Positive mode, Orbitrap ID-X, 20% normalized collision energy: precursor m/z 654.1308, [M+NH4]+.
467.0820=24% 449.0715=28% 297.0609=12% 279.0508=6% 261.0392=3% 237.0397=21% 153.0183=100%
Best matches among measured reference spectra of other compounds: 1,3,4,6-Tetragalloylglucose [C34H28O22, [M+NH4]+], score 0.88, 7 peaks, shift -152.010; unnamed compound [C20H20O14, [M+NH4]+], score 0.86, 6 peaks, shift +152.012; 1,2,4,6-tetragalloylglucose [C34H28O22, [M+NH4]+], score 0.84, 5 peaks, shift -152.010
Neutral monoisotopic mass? 636.0963
Deduce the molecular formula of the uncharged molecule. C27H24O18
What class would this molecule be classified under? Phenylpropanoids and polyketides > Tannins
Which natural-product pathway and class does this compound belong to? Shikimates and Phenylpropanoids > Phenolic acids (C6-C1)
Structure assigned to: 1,2,6-Trigalloylglucose
Structure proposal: c1(O)cc(C(=O)OC2OC(COC(=O)c3cc(O)c(O)c(O)c3)C(O)C(O)C2OC(=O)c2cc(O)c(O)c(O)c2)cc(O)c1O
Biological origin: Punica granatum, Juglans mandshurica, Oenothera laciniata, Euphorbia helioscopia, among others
